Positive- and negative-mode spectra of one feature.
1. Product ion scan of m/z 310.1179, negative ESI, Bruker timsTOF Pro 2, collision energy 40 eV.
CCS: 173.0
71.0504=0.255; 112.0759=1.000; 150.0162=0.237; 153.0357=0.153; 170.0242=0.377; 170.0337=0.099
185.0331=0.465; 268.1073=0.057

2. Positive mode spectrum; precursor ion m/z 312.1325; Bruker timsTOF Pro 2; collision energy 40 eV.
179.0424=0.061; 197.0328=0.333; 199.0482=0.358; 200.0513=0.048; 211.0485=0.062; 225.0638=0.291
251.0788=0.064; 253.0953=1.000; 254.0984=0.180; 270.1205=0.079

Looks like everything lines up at 311.1252 from 310.1179 as [M-H]-, 311.1252 from 312.1325 as [M+H]+ neutral.
FORMULA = C15H16F3N3O
FRAGMENTS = from the [M-H]- precursor, 185.0331 C8H4F3N2-, 170.0242 C8H3F3N-, 150.0162 C8H2F2N-, 112.0759 C6H10NO-, 71.0504 C4H7O-
SMILES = CC(=O)NC1CCN(c2ccc(C#N)c(C(F)(F)F)c2)CC1
NAME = N-{1-[4-cyano-3-(trifluoromethyl)phenyl]piperidin-4-yl}acetamide
